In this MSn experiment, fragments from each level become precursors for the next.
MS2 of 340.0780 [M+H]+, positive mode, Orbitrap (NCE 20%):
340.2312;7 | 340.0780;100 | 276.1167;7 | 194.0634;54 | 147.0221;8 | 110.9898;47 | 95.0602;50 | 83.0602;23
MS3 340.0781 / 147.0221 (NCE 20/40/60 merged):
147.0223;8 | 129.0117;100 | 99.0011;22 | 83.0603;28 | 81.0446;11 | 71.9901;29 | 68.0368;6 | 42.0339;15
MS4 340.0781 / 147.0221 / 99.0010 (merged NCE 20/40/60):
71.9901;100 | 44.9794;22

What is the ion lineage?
C14H18N3O3S2+, minus C10H11NOS gives C4H7N2O2S+, minus CH4O2 gives C3H3N2S+
Q: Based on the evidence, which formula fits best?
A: C14H17N3O3S2
Q: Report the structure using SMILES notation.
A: Cn1ccnc1S(=O)(=O)C1CCN(C(=O)c2ccsc2)CC1
